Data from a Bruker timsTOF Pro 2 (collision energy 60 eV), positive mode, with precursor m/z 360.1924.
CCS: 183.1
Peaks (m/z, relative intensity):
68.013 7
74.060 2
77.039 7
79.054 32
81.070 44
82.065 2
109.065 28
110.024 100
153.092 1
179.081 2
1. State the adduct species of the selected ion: [M+H]+
2. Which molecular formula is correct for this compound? C19H25N3O4
3. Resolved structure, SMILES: Cc1ocnc1C(=O)N1CCC2(C1)CN(C(=O)C1C3CCCC31)CCO2
